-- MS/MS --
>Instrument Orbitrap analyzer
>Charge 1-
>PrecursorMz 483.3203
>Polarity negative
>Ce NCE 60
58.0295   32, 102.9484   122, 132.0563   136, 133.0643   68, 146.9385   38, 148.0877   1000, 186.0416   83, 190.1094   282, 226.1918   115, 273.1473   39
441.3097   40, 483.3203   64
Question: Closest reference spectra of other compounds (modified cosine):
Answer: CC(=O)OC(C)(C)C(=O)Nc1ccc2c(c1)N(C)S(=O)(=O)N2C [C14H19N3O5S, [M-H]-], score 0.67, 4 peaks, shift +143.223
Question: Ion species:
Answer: [M-H]-
Question: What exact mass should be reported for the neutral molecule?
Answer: 484.3274
Question: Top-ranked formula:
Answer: C25H40N8O2
Question: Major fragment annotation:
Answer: 441.3097 C23H37N8O-; 273.1473 C13H17N6O-; 226.1918 C12H24N3O-; 190.1094 C9H12N5-; 186.0416 C8H4N5O-; 148.0877 C8H10N3-; 133.0643 C7H7N3-; 58.0295 C2H4NO-
Question: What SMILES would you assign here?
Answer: CC(=O)NC1CC(NC(C)(C)C)CCC1N1CCC(Nc2ncnc3cc(C(C)(C)C)nn23)C1=O
